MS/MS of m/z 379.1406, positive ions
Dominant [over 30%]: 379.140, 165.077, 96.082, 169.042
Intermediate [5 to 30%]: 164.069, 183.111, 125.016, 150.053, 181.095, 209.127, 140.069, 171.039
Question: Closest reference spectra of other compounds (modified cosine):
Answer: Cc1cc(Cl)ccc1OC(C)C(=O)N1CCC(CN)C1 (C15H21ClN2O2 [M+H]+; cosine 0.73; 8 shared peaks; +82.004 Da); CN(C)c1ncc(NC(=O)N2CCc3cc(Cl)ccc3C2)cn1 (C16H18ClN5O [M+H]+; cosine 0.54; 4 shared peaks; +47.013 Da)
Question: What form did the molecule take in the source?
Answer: [M+H]+
Question: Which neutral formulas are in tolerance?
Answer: C17H22ClF3N2O2 (+3.0 ppm), C10H19FN10O3S (-3.5 ppm), C13H27FO9S (-7.0 ppm), C10H19ClF4N8O (+7.1 ppm); 124 CHNOPSFCl formulas within 10 ppm
Question: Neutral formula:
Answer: C17H22ClF3N2O2
Question: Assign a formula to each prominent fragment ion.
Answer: 183.111 C7H14F3N2+, 181.095 C7H12F3N2+, 164.069 C7H9F3N+, 150.053 C6H7F3N+, 96.082 C6H10N+
Question: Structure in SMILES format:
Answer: Cc1cc(Cl)ccc1OC(C)C(=O)N1CCCN(CC(F)(F)F)CC1
Question: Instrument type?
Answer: Bruker timsTOF Pro 2
Question: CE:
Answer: stepped 20/40/60 eV
Question: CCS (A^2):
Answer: 175.8
